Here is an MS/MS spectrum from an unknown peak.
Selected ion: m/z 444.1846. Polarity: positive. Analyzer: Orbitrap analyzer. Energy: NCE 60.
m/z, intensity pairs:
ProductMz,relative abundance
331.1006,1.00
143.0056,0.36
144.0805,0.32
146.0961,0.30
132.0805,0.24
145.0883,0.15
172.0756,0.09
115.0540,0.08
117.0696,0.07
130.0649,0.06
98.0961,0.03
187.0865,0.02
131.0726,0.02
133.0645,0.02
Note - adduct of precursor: [M+H]+
What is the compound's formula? C24H27ClFN3O2
Structure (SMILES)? C1Cc2ccccc2C(C(=O)N2CCCCC2)N1CC(=O)NCc1ccc(F)cc1Cl
Identity: N-[(2-CHLORO-4-FLUOROPHENYL)METHYL]-2-[1-(PIPERIDINE-1-CARBONYL)-1,2,3,4-TETRAHYDROISOQUINOLIN-2-YL]ACETAMIDE
